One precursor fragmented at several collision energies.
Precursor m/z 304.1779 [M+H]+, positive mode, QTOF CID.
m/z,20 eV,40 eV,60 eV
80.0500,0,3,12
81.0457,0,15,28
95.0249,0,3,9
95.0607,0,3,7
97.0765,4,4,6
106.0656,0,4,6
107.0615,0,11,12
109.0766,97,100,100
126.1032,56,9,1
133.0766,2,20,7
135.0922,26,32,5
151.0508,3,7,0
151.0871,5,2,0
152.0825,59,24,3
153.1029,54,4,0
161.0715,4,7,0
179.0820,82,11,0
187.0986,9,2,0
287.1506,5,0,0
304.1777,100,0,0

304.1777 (C15H22N5O2+) dominates at low energy and 109.0766 (C6H9N2+) at high energy.
- Annotated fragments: 179.0820 C9H11N2O2+; 153.1029 C8H13N2O+; 152.0825 C7H10N3O+; 135.0922 C8H11N2+; 133.0766 C8H9N2+; 126.1032 C6H12N3+; 109.0766 C6H9N2+; 107.0615 C6H7N2+
- Composition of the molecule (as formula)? C15H21N5O2
- SMILES: Cc1cc(CNC(=O)C2CCCOC2c2ccn[nH]2)n(C)n1
